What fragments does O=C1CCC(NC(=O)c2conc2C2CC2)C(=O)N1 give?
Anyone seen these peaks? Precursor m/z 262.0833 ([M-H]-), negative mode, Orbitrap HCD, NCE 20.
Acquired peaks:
(262.083,5.5)
(195.041,17.0)
(153.030,3.1)
(152.035,52.9)
(151.051,4.6)
(127.051,100.0)
(110.024,6.6)
(109.040,2.1)
(108.045,3.4)
(41.998,20.8)
